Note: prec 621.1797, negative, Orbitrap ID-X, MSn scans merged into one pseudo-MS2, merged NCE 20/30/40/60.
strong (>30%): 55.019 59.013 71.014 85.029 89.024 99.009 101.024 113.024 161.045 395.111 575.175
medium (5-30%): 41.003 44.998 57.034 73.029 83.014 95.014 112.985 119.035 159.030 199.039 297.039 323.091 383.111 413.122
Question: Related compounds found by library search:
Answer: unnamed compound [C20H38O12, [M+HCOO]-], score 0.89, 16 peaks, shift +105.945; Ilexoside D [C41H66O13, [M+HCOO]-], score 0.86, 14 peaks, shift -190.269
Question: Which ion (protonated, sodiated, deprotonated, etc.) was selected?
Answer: [M+HCOO]-
Question: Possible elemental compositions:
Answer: C23H26F2N10O4S (-2.1 ppm), C18H38ClN8O5PS2 (-3.1 ppm), C28H32O13 (-4.8 ppm); 362 CHNOPSFCl formulas within 5 ppm
Question: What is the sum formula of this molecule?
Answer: C28H32O13
Question: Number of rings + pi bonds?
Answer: 13
Question: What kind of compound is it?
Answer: Podophyllotoxins
Question: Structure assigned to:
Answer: Podophyllotoxin 4-O-glucoside
Question: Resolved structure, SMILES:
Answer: COc1cc(C2c3cc4c(cc3C(OC3OC(CO)C(O)C(O)C3O)C3COC(=O)C23)OCO4)cc(OC)c1OC
